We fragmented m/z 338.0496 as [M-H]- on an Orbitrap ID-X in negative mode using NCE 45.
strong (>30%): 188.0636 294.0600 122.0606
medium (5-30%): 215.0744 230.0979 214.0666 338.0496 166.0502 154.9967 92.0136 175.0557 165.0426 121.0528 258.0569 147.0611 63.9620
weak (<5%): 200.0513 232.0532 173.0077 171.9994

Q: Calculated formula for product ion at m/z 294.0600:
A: C14H13FNO3S-
Q: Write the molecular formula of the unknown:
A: C15H14FNO5S
Q: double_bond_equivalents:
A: 9
Q: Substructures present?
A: carboxylic acid; methoxy; aniline nitrogen; sulfonamide; benzene ring; aryl fluoride
Q: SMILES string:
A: COc1cc(NS(=O)(=O)c2cc(F)ccc2C)ccc1C(=O)O
